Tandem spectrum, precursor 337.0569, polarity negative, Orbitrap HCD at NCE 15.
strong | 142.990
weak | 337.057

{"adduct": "[M-H]-", "neutral_mass": "338.0645", "candidate_formulas": "C13H14ClF3N2O3 (-1.0 ppm), C9H12F6N4OS (+1.7 ppm), C12H15FO10 (-2.2 ppm); 50 CHNOPSFCl formulas within 5 ppm", "formula": "C13H14ClF3N2O3", "rdbe": "6", "smiles": "CCC(C)NC(=O)NC1(C(F)(F)F)Oc2ccc(Cl)cc2O1"}
